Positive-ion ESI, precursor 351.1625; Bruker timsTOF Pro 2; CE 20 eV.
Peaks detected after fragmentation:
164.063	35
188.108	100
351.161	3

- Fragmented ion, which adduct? [M+H]+
- Which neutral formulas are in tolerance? C20H19FN4O (+2.7 ppm), C15H22N6O2S (+7.8 ppm), C14H24ClFN4O3 (+8.9 ppm), C22H22O4 (+9.8 ppm); 61 CHNOPSFCl formulas within 10 ppm
- Suggest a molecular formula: C20H19FN4O
- Assign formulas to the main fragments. 188.108 C12H14NO+; 164.063 C8H7FN3+
- What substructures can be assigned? lactam; benzene ring; pyrimidine; aryl fluoride
- Assigned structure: CC(Nc1ncnc2c(F)cccc12)c1ccc(N2CCCC2=O)cc1
- Which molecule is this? 1-(4-{1-[(8-fluoroquinazolin-4-yl)amino]ethyl}phenyl)pyrrolidin-2-one
